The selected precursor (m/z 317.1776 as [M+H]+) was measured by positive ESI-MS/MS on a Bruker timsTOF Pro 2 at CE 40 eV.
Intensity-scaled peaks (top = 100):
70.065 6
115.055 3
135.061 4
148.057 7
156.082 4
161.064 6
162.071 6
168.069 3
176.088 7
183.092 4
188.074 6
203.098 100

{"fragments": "203.098 C12H12FN2+, 188.074 C11H9FN2+, 183.092 C12H11N2+, 176.088 C11H11FN+, 162.071 C10H9FN+, 161.064 C10H8FN+, 148.057 C9H7FN+, 70.065 C4H8N+", "diagnostic_ions": "70.065 = pyrrolinium (proline/pyrrolidine immonium)", "formula": "C17H21FN4O", "groups": "amide; secondary amine; benzene ring; pyrrolidine; pyrazole; aryl fluoride", "name": "N-{1-[3-fluoro-4-(4-methyl-1H-pyrazol-1-yl)phenyl]ethyl}pyrrolidine-2-carboxamide", "smiles": "c1cc(C(C)NC(=O)C2CCCN2)cc(F)c1-n1cc(C)cn1"}
